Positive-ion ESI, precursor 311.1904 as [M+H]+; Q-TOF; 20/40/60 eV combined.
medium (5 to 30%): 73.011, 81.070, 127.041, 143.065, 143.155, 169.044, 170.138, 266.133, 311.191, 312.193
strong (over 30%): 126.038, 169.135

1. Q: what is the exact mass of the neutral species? 310.1827
2. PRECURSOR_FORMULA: C15H27N4OS+
3. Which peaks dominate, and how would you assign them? 266.133 C13H20N3OS+; 169.135 C9H17N2O+; 169.044 C7H9N2OS+; 143.155 C8H19N2+; 143.065 C6H11N2S+; 126.038 C6H8NS+; 81.070 C6H9+
4. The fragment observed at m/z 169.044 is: C7H9N2OS+
5. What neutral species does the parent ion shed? C2H7N (dimethylamine or ethylamine) to 266.133
6. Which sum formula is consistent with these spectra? C15H26N4OS
7. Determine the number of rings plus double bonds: 5
8. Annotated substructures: tertiary amine, urea, thiazole
9. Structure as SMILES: Cc1csc(C(C)NC(=O)NCC2(N(C)C)CCCC2)n1
